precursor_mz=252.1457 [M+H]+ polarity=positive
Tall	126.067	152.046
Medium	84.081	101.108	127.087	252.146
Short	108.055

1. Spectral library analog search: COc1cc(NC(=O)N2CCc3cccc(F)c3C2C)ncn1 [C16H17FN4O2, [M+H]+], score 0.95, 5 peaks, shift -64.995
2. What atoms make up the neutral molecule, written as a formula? C11H17N5O2
3. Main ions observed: 152.046 C6H6N3O2+, 127.087 C6H11N2O+, 126.067 C5H8N3O+, 101.108 C5H13N2+, 84.081 C5H10N+
4. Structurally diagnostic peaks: 84.081 = tetrahydropyridinium (piperidine type)
5. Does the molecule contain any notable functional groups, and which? methoxy, secondary amine, urea, piperidine, pyrimidine
6. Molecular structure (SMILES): COc1nccc(NC(=O)NC2CCCNC2)n1
7. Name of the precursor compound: 3-(2-methoxypyrimidin-4-yl)-1-[(3S)-piperidin-3-yl]urea
8. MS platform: Bruker timsTOF Pro 2
9. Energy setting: 20 eV
10. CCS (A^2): 159.9
